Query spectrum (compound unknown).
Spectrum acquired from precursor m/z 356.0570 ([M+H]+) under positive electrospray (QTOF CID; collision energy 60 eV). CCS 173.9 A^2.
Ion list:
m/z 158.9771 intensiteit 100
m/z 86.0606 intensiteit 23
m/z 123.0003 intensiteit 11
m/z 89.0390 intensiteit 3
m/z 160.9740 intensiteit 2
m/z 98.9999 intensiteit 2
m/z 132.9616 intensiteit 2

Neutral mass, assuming [M+H]+: 356.0570 - 1.0073 = 355.0497 Da.
Mass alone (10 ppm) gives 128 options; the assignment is C15H15Cl2N3O3, error +1.9 ppm, RDBE 9.
Product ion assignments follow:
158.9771 C7H5Cl2+, loss of C8H11N3O3
123.0003 C7H4Cl+, loss of C8H12ClN3O3
86.0606 C4H8NO+, loss of C11H8Cl2N2O2
Assign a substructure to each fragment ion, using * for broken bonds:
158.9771 *Cc1c(Cl)cccc1Cl
86.0606 *C1COCCN1*
Structure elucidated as Cc1noc(C2COCCN2C(=O)Cc2c(Cl)cccc2Cl)n1; its formula is C15H15Cl2N3O3.
